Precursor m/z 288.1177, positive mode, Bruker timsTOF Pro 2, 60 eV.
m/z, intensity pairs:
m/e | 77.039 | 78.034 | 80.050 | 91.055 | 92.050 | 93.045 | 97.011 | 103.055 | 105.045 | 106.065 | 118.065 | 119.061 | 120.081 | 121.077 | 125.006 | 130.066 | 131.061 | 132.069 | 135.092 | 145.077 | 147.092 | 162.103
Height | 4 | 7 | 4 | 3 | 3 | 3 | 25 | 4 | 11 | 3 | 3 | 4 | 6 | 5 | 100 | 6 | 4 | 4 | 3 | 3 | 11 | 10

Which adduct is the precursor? [M+H]+
Mass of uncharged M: 287.1092
Formula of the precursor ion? C15H18N3OS+
Main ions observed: 162.103 C9H12N3+; 147.092 C9H11N2+; 130.066 C9H8N+; 125.006 C6H5OS+; 121.077 C7H9N2+; 105.045 C6H5N2+; 97.011 C5H5S+; 78.034 C5H4N+
Formula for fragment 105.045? C6H5N2+
For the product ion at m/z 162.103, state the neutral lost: C6H6OS
Write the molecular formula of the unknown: C15H17N3OS
IHD? 9
Groups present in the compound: amide, pyridine, pyrrolidine, thiophene
Suggested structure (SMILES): C1CCN(c2ccc(NC(=O)c3sccc3C)nc2)C1
Molecule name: 3-methyl-N-[5-(pyrrolidin-1-yl)pyridin-2-yl]thiophene-2-carboxamide
